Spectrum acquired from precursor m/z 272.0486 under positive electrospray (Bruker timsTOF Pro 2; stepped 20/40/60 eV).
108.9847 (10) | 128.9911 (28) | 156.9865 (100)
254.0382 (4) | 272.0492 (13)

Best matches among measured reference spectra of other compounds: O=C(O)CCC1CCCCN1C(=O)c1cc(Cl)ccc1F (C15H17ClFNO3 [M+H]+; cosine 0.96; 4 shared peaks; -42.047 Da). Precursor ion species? [M+H]+. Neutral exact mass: 271.0411. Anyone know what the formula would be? C12H11ClFNO3. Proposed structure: O=C(O)C1CCN(C(=O)c2ccc(Cl)cc2F)C1.
